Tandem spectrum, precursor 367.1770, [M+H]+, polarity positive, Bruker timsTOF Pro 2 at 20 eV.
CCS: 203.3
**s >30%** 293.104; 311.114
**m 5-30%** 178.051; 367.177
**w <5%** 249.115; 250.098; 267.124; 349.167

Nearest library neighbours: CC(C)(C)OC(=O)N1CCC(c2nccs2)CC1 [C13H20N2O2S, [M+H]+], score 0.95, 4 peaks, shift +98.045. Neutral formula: C20H22N4O3. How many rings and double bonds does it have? 12. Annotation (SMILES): CC(C)(C)OC(=O)NCc1ccc(C(=O)Nc2cccc3cn[nH]c23)cc1. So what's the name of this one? tert-butyl N-({4-[(1H-indazol-7-yl)carbamoyl]phenyl}methyl)carbamate.
